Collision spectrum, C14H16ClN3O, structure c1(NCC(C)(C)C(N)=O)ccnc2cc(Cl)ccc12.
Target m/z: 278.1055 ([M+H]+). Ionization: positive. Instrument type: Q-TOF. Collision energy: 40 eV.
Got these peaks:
strong (>30%): 191.0373 [C10H8ClN2+]
medium (5-30%): 156.0684 [C10H8N2+] 205.0166 233.0843 [C13H14ClN2+]
weak (<5%): 179.0370 [C9H8ClN2+] 155.0606 [C10H7N2+] 178.0295
Collision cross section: 163.6
